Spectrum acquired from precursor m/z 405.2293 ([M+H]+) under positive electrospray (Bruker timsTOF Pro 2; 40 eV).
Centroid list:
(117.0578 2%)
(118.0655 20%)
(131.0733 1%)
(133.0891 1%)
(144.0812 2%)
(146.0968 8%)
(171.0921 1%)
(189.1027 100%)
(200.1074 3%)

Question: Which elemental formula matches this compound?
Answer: C24H28N4O2
Question: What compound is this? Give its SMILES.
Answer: CC(NC(=O)c1cc2cc(C(C)(C)C)ccc2[nH]1)c1cccc(N2CCNC2=O)c1
